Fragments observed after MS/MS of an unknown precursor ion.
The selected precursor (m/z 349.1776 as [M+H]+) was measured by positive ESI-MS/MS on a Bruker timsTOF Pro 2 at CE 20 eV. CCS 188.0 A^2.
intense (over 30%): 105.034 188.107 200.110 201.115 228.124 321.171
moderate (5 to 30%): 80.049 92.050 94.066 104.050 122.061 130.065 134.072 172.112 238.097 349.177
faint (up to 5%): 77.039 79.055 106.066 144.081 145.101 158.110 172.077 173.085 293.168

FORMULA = C19H20N6O
SMILES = O=C(NC1(c2nnn(Cc3ccncc3)n2)CCCC1)c1ccccc1
